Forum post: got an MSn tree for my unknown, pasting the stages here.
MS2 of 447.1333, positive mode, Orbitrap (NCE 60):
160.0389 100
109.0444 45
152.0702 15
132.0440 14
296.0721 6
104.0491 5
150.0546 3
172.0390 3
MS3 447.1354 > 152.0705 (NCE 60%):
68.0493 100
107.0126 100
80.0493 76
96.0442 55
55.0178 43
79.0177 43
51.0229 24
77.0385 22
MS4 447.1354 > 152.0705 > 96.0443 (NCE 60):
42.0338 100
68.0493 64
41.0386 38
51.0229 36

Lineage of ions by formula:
C25H20FN2O5+ -(C17H10FNO3)-> C8H10NO2+ -(C3H4O)-> C5H6NO+
Adduct	[M+H]+
Formula	C25H19FN2O5
Smiles	O=C(Cc1ccc(F)cc1)Nc1c(C(=O)Nc2ccc3c(c2)OCCO3)oc2ccccc12
